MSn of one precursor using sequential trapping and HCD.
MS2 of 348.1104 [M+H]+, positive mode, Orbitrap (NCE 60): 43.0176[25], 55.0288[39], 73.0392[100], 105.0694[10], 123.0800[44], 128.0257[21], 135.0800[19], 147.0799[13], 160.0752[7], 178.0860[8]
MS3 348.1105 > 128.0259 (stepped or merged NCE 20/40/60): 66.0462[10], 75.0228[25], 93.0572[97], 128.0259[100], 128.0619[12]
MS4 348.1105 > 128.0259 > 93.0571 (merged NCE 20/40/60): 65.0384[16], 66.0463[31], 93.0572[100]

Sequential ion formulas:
C17H19ClN3O3+ -(C11H12N2O3)-> C6H7ClN+ -(Cl)-> C6H7N+
Question: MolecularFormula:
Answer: C17H18ClN3O3
Question: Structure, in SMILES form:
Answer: Cc1cccc(OCC(=O)NNC(=O)Nc2cccc(Cl)c2)c1C
Question: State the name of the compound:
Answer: N-(3-chlorophenyl)-2-[(2,3-dimethylphenoxy)acetyl]hydrazinecarboxamide
